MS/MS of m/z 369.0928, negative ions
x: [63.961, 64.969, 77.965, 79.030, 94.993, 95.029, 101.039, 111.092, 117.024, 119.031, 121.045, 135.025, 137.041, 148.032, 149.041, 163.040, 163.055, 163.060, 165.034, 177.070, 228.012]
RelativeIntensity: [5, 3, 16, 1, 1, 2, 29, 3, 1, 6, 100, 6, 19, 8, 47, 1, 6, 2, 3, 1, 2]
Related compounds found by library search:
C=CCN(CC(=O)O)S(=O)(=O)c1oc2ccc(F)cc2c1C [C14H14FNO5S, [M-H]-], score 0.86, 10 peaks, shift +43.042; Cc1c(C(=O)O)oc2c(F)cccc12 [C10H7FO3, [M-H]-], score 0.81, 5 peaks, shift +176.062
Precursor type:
[M-H]-
Determine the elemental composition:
C16H19FN2O5S
Annotated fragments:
149.041 C9H6FO-; 148.032 C9H5FO-; 137.041 C8H6FO-; 135.025 C8H4FO-; 121.045 C8H6F-; 119.031 C8H4F-; 101.039 C8H5-; 77.965 NO2S-
Top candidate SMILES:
Cc1c(S(=O)(=O)NC2CCN(CC(=O)O)CC2)oc2ccc(F)cc12
Title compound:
2-[4-(5-fluoro-3-methyl-1-benzofuran-2-sulfonamido)piperidin-1-yl]acetic acid
Instrument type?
Bruker timsTOF Pro 2
Which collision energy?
60 eV
Collision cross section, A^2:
197.2
